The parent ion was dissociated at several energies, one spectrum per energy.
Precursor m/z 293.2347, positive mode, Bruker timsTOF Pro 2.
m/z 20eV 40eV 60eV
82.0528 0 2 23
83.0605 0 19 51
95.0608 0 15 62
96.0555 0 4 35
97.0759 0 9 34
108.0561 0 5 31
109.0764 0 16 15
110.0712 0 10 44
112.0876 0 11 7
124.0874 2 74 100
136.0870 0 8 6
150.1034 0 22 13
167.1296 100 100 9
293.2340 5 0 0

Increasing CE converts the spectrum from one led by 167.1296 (C8H15N4+) to one led by 124.0874 (C6H10N3+).
adduct	[M+H]+
fragments	167.1296 C8H15N4+; 150.1034 C8H12N3+; 124.0874 C6H10N3+; 112.0876 C5H10N3+; 110.0712 C5H8N3+; 109.0764 C6H9N2+; 108.0561 C5H6N3+; 97.0759 C5H9N2+
formula	C16H28N4O
smiles	CCCC(CCC)C(=O)N1CCN(c2cnn(C)c2)CC1
name	1-[4-(1-methyl-1H-pyrazol-4-yl)piperazin-1-yl]-2-propylpentan-1-one
